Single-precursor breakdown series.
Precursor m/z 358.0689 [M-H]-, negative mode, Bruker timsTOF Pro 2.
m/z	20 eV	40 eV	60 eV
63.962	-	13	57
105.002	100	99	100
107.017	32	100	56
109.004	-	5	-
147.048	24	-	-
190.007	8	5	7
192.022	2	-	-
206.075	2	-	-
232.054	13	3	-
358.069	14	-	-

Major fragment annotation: 232.054 C13H11ClNO-; 147.048 C6H11O2S-; 107.017 C3H7O2S-; 105.002 C3H5O2S-; 63.962 O2S-. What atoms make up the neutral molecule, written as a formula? C16H19ClFNO3S. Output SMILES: O=S(=O)(C1CC1)C(C)(C)C(=O)NC1CC1c1c(F)cccc1Cl.
